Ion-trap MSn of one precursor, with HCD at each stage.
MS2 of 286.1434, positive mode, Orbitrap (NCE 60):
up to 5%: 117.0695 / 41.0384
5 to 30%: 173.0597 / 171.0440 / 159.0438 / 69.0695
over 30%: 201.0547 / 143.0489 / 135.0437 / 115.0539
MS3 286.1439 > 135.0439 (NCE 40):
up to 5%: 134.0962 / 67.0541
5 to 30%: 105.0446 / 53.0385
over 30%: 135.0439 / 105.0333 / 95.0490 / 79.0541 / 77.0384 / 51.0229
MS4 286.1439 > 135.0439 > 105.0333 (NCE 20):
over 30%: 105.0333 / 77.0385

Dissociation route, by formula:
C17H20NO3+ -(C9H13NO)-> C8H7O2+ -(CH2O)-> C7H5O+
1. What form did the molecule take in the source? [M+H]+
2. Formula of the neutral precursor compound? C17H19NO3
3. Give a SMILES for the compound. O=C(C=CC=Cc1ccc2c(c1)OCO2)N1CCCCC1
4. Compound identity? piperine
